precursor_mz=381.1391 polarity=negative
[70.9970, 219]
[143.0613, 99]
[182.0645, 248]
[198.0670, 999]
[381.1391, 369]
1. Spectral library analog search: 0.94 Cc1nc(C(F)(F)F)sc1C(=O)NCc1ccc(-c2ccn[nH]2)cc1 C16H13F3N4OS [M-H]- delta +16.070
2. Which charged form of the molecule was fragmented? [M-H]-
3. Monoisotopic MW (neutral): 382.1463
4. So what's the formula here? C20H22N4O2S
5. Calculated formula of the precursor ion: C20H21N4O2S-
6. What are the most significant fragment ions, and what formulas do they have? 198.0670 C11H8N3O-, 182.0645 C9H12NOS-, 143.0613 C9H7N2-
7. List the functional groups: amide, benzene ring, pyrazole, thiazole
8. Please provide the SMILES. Cc1nc(C2CCCOC2)sc1C(=O)NCc1ccc(-c2ccn[nH]2)cc1
9. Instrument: Bruker timsTOF Pro 2
10. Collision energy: 20/40/60 eV combined
11. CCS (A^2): 207.2
